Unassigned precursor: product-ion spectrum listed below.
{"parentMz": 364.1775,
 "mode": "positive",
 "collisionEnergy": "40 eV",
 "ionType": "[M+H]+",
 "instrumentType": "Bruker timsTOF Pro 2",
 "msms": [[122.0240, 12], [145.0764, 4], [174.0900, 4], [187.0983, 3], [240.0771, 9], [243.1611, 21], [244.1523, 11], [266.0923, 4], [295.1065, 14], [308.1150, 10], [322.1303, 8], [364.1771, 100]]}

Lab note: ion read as [M+H]+, so M = 364.1775 - 1.0073 = 363.1702 Da.
57 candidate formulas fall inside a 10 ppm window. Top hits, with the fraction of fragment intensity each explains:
C11H23FN9O2P +1.6 ppm, 78%
C20H21N5O2 +1.9 ppm, 89%
C12H22F5N5O2 +2.4 ppm, 62%
C12H25N7O4S +3.7 ppm, 89%
C15H22ClN9 +4.3 ppm, 77%
Parsimony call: C20H21N5O2 (+1.9 ppm, RDBE 13) beats C12H25N7O4S, which covers the fragments equally but needs more heteroatom kinds.
Subformula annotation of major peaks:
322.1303 C17H16N5O2+, loss of C3H6
308.1150 C16H14N5O2+, loss of C4H8
295.1065 C15H13N5O2+, loss of C5H9
243.1611 C14H19N4+, loss of C6H3NO2
187.0983 C10H11N4+, loss of C10H11NO2
122.0240 C6H4NO2+, loss of C14H18N4
Give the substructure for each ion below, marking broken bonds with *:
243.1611 *Nc1ccc(-c2nnc3n2CCCCCC3)cc1
122.0240 *C(=O)c1ccc(=O)[nH]c1
Structure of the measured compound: 6-oxo-N-(4-{5H,6H,7H,8H,9H,10H-[1,2,4]triazolo[4,3-a]azocin-3-yl}phenyl)-1,6-dihydropyridine-3-carboxamide, C20H21N5O2, c1(C(=O)Nc2ccc(-c3nnc4n3CCCCCC4)cc2)ccc(=O)[nH]c1.
